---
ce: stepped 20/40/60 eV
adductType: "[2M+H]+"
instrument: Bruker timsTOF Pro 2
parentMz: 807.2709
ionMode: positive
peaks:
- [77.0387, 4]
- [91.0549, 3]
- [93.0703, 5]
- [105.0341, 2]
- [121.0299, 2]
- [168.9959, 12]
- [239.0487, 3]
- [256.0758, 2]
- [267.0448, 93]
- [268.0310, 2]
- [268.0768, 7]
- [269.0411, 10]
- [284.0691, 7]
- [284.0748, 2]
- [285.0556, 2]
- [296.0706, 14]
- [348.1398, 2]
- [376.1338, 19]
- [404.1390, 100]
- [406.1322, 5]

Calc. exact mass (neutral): 403.1314. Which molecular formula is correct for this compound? C18H21N5O4S. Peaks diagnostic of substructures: 105.0341 = benzoyl, 77.0387 = phenyl. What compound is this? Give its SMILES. C#CCCC1(CCNC(=O)c2cccc(S(=O)(=O)N3CCNC(=O)C3)c2)N=N1.
